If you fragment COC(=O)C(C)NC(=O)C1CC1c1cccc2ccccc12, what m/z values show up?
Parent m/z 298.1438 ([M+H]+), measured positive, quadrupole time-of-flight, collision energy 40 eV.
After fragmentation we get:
strong (>30%): 177.0704 [C14H9+] 167.0862 [C13H11+]
medium (5-30%): 195.0812 [C14H11O+] 152.0628 [C12H8+] 176.0629 [C14H8+] 165.0708 [C13H9+] 166.0783 [C13H10+] 151.0549 [C12H7+]
weak (<5%): 194.0735 [C14H10O+]
